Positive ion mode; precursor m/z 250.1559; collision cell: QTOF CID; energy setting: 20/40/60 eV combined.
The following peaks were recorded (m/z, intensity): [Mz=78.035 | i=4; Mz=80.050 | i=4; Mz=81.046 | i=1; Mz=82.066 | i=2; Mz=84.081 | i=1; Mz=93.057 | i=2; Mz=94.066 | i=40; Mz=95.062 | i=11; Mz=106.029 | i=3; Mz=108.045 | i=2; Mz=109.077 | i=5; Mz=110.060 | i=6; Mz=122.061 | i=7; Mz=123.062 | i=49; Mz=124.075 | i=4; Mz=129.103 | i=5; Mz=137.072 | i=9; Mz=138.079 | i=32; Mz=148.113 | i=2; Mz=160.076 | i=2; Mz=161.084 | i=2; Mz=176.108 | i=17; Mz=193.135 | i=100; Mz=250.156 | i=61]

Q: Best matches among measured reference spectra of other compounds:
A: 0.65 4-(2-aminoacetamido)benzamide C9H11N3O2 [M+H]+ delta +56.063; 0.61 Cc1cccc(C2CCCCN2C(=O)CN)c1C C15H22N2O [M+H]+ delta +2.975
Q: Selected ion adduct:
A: [M+H]+
Q: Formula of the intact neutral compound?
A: C13H19N3O2
Q: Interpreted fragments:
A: 193.135 C11H17N2O+, 176.108 C11H14NO+, 138.079 C7H10N2O+, 137.072 C7H9N2O+, 122.061 C7H8NO+, 110.060 C6H8NO+, 95.062 C5H7N2+, 94.066 C6H8N+
Q: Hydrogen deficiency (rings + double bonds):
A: 6
Q: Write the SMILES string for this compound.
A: Cn1ccc(CNC2C(=O)NCC2(C)C)cc1=O
Q: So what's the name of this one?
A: 4-{[(4,4-dimethyl-2-oxopyrrolidin-3-yl)amino]methyl}-1-methyl-1,2-dihydropyridin-2-one
